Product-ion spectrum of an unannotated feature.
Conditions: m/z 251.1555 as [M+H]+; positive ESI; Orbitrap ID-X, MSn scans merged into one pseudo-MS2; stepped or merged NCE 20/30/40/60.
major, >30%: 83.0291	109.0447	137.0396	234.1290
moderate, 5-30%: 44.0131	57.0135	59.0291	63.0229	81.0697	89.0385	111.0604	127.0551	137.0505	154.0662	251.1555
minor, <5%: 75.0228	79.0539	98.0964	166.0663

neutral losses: H3N (ammonia) to 234.1290
formula: C14H19FN2O
groups: amide, primary amine, benzene ring, aryl fluoride
smiles: Cc1cc(F)cc(C(=O)NC2CCCC2CN)c1
